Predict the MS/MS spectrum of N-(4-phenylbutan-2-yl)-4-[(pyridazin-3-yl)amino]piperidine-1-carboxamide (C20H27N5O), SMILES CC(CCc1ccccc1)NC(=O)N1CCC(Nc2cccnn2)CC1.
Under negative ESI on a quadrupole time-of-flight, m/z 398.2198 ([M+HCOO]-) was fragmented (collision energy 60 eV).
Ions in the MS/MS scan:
94.041,66.5
118.029,7.0
120.056,4.5
147.070,18.6
177.115,100.0
